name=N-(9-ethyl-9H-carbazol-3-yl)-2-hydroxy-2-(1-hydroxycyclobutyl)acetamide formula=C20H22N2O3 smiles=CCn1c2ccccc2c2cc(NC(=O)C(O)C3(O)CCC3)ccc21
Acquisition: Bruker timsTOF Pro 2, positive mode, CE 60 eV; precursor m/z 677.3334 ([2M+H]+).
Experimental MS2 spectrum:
# > 30 %
209.106 [C14H13N2+] 210.114
# 5–30 %
237.103 [C15H13N2O+] 237.094 209.070 [C13H9N2O+]
Collision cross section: 257.3
